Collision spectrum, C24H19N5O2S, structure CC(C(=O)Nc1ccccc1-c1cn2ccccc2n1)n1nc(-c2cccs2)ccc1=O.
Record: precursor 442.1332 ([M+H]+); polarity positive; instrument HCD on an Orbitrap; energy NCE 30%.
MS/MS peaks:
205.043 : 100 C10H9N2OS+, 210.102 : 61, 233.038 : 79 C11H9N2O2S+
